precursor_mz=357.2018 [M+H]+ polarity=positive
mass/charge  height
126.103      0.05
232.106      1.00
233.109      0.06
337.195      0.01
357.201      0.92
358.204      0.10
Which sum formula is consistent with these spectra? C16H23F3N6. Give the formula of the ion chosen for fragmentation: C16H24F3N6+. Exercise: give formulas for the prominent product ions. 232.106 C10H13F3N3+; 126.103 C6H12N3+. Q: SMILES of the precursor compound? CC(C)Cn1ncnc1CN1CCCC(c2ncc(C(F)(F)F)[nH]2)C1. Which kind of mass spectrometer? Bruker timsTOF Pro 2. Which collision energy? 20 eV. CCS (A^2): 179.8.
